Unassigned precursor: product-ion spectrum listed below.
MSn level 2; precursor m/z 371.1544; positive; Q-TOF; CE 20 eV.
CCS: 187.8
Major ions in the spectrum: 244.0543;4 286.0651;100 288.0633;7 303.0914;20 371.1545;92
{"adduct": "[M+H]+", "neutral_mass": "370.1463", "precursor_ion": "C19H23N4O2S+", "fragments": "303.0914 C14H15N4O2S+, 286.0651 C14H12N3O2S+, 244.0543 C12H10N3OS+", "formula": "C19H22N4O2S", "rdbe": "11", "groups": "amide; methoxy; thioether; benzene ring; pyridine", "smiles": "COc1ccc2c(C)cc3nnc(SCC(=O)NC(C)C4CC4)n3c2c1", "name": "N-(1-cyclopropylethyl)-2-({8-methoxy-5-methyl-[1,2,4]triazolo[4,3-a]quinolin-1-yl}sulfanyl)acetamide"}
